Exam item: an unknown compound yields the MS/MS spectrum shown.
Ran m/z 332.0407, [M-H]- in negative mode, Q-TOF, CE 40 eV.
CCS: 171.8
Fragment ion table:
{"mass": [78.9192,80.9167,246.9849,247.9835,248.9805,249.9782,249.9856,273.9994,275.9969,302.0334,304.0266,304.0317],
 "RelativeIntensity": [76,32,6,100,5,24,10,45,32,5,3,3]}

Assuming [M-H]-, subtracting the adduct gives 332.0407 + 1.0073 = 333.0480 Da for the neutral.
The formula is C15H16BrN3O (+0.9 ppm, RDBE 9).
Working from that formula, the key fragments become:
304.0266 C14H13BrN2O-, loss of CH2N
302.0334 C14H13BrN3-, loss of formaldehyde (CH2O)
273.9994 C12H9BrN3-, loss of C3H6O
247.9835 C10H7BrN3-, loss of C5H8O
78.9192 Br-, loss of C15H15N3O; bromide
Annotation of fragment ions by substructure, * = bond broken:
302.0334 *C1CC(Nc2ccnc(-c3ccc(Br)cc3)n2)C1
247.9835 *Nc1ccnc(-c2ccc(Br)cc2)n1
Here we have [(1s,3s)-3-{[2-(4-bromophenyl)pyrimidin-4-yl]amino}cyclobutyl]methanol, C15H16BrN3O, whose SMILES is OCC1CC(Nc2ccnc(-c3ccc(Br)cc3)n2)C1.
